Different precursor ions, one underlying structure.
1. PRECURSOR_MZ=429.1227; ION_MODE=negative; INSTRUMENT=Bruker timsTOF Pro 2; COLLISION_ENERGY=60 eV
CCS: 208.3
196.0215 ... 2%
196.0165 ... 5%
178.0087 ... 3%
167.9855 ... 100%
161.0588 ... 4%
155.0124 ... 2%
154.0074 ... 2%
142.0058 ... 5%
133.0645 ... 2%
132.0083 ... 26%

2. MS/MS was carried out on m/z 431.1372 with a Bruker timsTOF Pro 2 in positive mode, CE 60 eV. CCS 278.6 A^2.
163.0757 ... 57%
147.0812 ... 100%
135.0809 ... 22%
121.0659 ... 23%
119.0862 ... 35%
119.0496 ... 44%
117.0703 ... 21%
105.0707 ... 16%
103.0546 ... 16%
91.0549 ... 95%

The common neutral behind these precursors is 430.1300 from 429.1227 as [M-H]-; 430.1299 from 431.1372 as [M+H]+.
formula	C22H23ClN2O5
fragments	from the [M+H]+ precursor, 163.0757 C10H11O2+, 147.0812 C10H11O+, 119.0862 C9H11+, 119.0496 C8H7O+, 91.0549 C7H7+
smiles	N(Cc1cc2c(cc1OCC)CC(C)O2)C(=O)CCn1c(=O)oc2cc(Cl)ccc21
